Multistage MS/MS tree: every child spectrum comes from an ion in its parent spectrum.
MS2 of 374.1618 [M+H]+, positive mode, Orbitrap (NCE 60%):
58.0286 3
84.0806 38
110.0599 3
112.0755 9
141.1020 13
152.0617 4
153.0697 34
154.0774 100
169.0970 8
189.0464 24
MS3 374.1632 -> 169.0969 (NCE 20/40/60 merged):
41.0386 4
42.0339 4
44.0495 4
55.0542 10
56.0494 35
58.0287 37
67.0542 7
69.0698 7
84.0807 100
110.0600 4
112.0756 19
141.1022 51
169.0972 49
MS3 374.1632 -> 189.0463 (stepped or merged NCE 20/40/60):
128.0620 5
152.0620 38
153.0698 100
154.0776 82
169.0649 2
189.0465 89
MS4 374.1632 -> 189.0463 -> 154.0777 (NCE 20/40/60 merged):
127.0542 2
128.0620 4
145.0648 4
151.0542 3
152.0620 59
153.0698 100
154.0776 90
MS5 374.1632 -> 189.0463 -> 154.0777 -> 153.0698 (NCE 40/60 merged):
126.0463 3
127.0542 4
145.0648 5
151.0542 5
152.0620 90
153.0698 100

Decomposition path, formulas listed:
C20H25ClN3O2+ -(C12H12ClN)-> C8H13N2O2+
C20H25ClN3O2+ -(C8H15N3O2)-> C12H10Cl+ -(Cl)-> C12H10+ -(H)-> C12H9+
Question: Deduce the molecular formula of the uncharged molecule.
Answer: C20H24ClN3O2
Question: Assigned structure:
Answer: N1(C(=O)NC(C)c2ccc(Cl)c3ccccc23)CCCC(C(=O)NC)C1
